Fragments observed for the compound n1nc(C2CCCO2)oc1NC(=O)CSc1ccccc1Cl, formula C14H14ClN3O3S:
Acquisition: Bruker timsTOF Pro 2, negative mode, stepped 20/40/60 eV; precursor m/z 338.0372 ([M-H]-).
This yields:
strong (>30%): 142.973 [C6H4ClS-] 154.062 [C6H8N3O2-] 224.989 338.037 [C14H13ClN3O3S-]
medium (5-30%): 151.007 182.967 [C8H4ClOS-]
weak (<5%): 264.054
Collision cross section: 180.7
